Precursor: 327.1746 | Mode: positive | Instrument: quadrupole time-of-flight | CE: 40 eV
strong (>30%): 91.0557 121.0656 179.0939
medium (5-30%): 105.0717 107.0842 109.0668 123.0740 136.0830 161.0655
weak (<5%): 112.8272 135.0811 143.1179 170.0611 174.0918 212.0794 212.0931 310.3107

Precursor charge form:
[M+H]+
Which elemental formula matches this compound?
C16H26N2O3S
Which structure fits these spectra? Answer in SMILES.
CCOc1ccccc1CN(C)S(=O)(=O)N(C)C(C)C1CC1
Best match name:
(1-cyclopropylethyl)({[(2-ethoxyphenyl)methyl](methyl)sulfamoyl})methylamine
